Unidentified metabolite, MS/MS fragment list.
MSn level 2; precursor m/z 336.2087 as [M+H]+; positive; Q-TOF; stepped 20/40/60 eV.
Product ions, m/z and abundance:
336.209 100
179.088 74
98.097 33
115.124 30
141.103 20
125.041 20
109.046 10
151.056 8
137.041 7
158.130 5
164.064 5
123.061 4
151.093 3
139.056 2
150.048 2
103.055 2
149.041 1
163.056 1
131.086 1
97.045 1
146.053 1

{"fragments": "179.088 C11H12FO+; 115.124 C6H15N2+; 98.097 C6H12N+", "diagnostic_ions": "109.046 = fluorobenzyl", "formula": "C18H26FN3O2", "rdbe": "7", "smiles": "CN1CCCC1CNC(=O)NC1CC(C)(C)Oc2cc(F)ccc21"}
